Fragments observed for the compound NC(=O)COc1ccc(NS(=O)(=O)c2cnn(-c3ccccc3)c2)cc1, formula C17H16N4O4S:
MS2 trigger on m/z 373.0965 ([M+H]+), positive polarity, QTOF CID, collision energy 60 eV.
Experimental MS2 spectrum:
#1 108.0448:100 C6H6NO+
#2 115.0547:88
#3 104.0498:69 C7H6N+
#4 144.0684:46 C9H8N2+
#5 143.0608:41 C9H7N2+
#6 77.0392:29 C6H5+
#7 109.0521:29
#8 80.0499:21 C5H6N+
